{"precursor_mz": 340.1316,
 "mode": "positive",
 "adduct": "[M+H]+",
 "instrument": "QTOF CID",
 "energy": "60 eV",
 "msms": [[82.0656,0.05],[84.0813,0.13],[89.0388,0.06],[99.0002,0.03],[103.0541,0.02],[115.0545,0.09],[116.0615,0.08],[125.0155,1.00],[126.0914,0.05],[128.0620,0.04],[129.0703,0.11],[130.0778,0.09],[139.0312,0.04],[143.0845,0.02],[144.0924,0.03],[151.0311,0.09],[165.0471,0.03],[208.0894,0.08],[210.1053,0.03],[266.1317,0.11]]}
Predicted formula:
C17H22ClNO4
In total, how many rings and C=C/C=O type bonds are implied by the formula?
7
Structure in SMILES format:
COC(C)(C(=O)O)C(=O)N1CCC(Cc2ccccc2Cl)CC1
